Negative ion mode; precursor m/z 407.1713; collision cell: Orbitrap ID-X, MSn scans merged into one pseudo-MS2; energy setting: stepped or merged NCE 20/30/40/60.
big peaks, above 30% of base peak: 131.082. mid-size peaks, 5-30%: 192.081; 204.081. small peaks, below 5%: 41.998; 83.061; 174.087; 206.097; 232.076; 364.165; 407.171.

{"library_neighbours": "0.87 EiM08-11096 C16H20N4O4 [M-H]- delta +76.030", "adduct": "[M-H]-", "neutral_mass": "408.1798", "candidate_formulas": "C12H30F2N6O3S2 (-0.8 ppm), C16H33N4O2PS2 (+0.8 ppm), C12H22F2N10O4 (-1.9 ppm), C22H24N4O4 (-2.9 ppm), C17H27ClF6N2 (+4.6 ppm); 65 CHNOPSFCl formulas within 5 ppm", "formula": "C22H24N4O4", "fragments": "364.165 C21H22N3O3-; 204.081 C15H10N-; 192.081 C14H10N-; 174.087 C6H12N3O3-; 131.082 C5H11N2O2-", "neutral_losses": "CHNO (isocyanic acid) to 364.165", "diagnostic_ions": "41.998 = cyanate", "groups": "carboxylic acid, amide, urea, benzene ring, indole", "name": "EiM08-07336", "smiles": "NC(=O)NCCCC(NC(=O)Cn1c(-c2ccccc2)cc2ccccc21)C(=O)O"}
